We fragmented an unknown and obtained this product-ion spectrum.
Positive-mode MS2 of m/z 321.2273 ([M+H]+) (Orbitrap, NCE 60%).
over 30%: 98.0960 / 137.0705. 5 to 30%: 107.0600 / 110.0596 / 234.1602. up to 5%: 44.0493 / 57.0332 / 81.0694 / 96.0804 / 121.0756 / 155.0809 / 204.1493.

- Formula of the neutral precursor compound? C17H28N4O2
- Top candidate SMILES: C1CCN(Cc2n[nH]c3c2COCC3)C(CN2CCOCC2)C1
- Give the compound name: 4-{[1-({1H,4H,6H,7H-pyrano[4,3-c]pyrazol-3-yl}methyl)piperidin-2-yl]methyl}morpholine
